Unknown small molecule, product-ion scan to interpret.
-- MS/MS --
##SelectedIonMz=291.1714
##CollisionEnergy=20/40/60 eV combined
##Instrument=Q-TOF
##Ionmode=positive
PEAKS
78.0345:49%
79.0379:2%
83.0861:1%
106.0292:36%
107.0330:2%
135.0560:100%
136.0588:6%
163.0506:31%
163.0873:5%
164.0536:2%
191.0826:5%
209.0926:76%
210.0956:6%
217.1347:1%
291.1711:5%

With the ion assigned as [M+H]+, the free molecule has mass 291.1714 - 1.0073 = 290.1641.
How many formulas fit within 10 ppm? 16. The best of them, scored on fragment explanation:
C16H22N2O3 +3.7 ppm, 95%
C14H24F2N2S +4.5 ppm, 40%
C10H23N6O2P +7.3 ppm, 40%
m/z 135.0560 fits C7H7N2O+ from C16H22N2O3 but has no sub-formula in C14H24F2N2S.
The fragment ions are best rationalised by C16H22N2O3 (delta +3.7 ppm, RDBE 7).
Explaining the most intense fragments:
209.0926 C10H13N2O3+, loss of C6H10
163.0506 C8H7N2O2+, loss of C8H16O
135.0560 C7H7N2O+, loss of C9H16O2
106.0292 C6H4NO+, loss of C10H19NO2
78.0345 C5H4N+, loss of C11H19NO3
Substructure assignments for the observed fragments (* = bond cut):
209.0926 *N(CC(=O)OCC)C(=O)c1ccccn1
163.0506 *C(=O)CN(*)C(=O)c1ccccn1
135.0560 *CN(*)C(=O)c1ccccn1
106.0292 *C(=O)c1ccccn1
Record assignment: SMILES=CCOC(=O)CN(C(=O)c1ccccn1)C1CCCCC1; formula=C16H22N2O3
Be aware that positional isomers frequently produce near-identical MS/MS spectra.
